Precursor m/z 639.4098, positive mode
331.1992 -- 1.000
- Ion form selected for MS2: [2M+Na]+
- So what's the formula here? C17H28N2O3
- Write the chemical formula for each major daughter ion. 331.1992 C17H28N2NaO3+
- MS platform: Bruker timsTOF Pro 2
- Energy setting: 40 eV
- Collision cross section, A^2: 268.9
